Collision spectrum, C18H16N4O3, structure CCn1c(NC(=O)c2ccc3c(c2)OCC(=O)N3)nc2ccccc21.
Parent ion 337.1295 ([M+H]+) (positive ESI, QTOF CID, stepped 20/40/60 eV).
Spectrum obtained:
#Product m/z;Intensity;assignment
176.035;100;C9H6NO3+
337.130;70;C18H17N4O3+
162.103;33;C9H12N3+
148.040;21;C8H6NO2+
106.029;9;C6H4NO+
92.050;8;C6H6N+
134.072;6;C7H8N3+
120.045;5;C7H6NO+
78.035;2;C5H4N+
105.034;2;C7H5O+
CCS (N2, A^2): 182.6
